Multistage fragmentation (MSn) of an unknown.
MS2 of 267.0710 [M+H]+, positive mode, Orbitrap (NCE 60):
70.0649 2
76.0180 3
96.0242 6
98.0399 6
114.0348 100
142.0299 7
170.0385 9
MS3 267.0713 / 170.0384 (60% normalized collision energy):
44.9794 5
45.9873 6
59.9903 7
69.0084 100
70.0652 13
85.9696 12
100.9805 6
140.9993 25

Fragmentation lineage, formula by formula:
C11H12FN4OS+, minus C5H4FN gives C6H8N3OS+
Composition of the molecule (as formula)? C11H11FN4OS
Report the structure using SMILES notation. CCCc1nnc(NC(=O)c2ccc(F)cn2)s1
